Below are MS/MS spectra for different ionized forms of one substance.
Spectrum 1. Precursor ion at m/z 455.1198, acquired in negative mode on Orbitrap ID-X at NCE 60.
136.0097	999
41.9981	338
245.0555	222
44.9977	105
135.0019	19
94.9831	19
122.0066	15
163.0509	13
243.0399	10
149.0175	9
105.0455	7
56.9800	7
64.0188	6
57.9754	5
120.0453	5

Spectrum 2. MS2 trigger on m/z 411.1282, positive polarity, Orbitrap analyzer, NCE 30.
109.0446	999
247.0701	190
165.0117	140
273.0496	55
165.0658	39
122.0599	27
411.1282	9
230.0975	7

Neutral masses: 410.1216 from 455.1198 as [M+HCOO]-, 410.1209 from 411.1282 as [M+H]+.
Formula	C21H19FN4O2S
Fragments	from the [M+HCOO]- precursor, 245.0555 C13H10FN2S-, 136.0097 C6H4N2S-, 41.9981 CNO-
Smiles	Cc1nn(Cc2ccc(F)cc2)c2sc(C(=O)NCCc3ccc(=O)[nH]c3)cc12
